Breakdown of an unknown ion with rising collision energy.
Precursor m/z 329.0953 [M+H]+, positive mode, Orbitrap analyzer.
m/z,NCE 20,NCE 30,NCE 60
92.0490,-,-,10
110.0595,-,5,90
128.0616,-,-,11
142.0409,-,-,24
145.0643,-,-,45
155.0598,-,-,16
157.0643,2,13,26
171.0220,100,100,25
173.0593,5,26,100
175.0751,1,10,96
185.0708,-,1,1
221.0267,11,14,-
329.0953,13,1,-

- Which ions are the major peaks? 221.0267 C11H9O3S+; 171.0220 C6H7N2O2S+; 145.0643 C10H9O+; 128.0616 C10H8+
- what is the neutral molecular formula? C17H16N2O3S
- Resolved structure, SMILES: COc1ccc(S(=O)(=O)NCc2ccccn2)c2ccccc12
- Compound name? 4-methoxy-N-[(pyridin-2-yl)methyl]naphthalene-1-sulfonamide
